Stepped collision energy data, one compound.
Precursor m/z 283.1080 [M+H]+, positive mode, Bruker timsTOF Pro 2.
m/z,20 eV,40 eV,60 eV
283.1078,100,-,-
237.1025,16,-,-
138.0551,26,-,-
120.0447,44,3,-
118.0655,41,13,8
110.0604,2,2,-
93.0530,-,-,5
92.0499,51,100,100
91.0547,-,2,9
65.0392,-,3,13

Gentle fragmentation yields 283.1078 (C16H15N2O3+) as the main ion, while stronger fragmentation makes 92.0499 (C6H6N+) the main ion.
1. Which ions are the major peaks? 237.1025 C15H13N2O+, 120.0447 C7H6NO+, 118.0655 C8H8N+, 92.0499 C6H6N+
2. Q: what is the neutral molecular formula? C16H14N2O3
3. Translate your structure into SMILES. Cc1cccc(C(=O)N2CC(C(=O)O)c3ccccc32)n1
